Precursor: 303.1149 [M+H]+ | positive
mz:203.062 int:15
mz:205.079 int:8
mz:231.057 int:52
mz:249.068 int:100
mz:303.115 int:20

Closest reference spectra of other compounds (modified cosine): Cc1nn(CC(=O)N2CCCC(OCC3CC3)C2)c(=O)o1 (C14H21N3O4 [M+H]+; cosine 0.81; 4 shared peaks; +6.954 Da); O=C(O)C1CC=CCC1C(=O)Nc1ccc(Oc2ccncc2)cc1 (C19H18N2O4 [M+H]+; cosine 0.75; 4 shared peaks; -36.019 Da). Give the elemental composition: C16H15FN2O3. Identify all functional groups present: ester, benzene ring, aryl fluoride. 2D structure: Cc1cc(=O)c(C(=O)OCC2CC2)nn1-c1ccccc1F. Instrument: Bruker timsTOF Pro 2. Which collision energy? 20 eV. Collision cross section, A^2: 166.9.
